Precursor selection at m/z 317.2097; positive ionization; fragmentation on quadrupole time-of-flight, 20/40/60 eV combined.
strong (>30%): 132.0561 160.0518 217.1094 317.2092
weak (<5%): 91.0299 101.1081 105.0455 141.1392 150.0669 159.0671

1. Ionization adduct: [M+H]+
2. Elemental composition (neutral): C16H24N6O
3. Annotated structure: CC(CN1CCN(C)CC1)NC(=O)c1cnc2c(c1)ncn2C
